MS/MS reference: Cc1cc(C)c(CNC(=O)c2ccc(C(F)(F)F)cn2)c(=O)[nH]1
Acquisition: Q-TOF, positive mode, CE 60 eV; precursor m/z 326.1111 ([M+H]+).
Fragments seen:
{peak 136.076 I=980 <C8H10NO+>, peak 108.081 I=1000 <C7H10N+>, peak 107.073 I=142 <C7H9N+>, peak 106.066 I=127 <C7H8N+>, peak 93.058 I=716 <C6H7N+>, peak 92.050 I=144 <C6H6N+>, peak 91.055 I=102, peak 80.049 I=103 <C5H6N+>}
Ion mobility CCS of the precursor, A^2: 172.1
